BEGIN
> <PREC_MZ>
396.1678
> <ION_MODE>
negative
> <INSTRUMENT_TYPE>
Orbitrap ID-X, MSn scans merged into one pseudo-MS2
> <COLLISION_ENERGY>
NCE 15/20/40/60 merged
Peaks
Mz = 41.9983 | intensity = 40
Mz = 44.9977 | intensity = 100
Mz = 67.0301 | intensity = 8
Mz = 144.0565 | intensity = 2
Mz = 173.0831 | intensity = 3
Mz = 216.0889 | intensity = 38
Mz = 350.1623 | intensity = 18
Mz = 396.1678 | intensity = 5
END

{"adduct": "[M+HCOO]-", "formula": "C19H21N5O2", "smiles": "COc1cccc(CCNC(=O)NCc2ccc(-n3ccnc3)nc2)c1"}
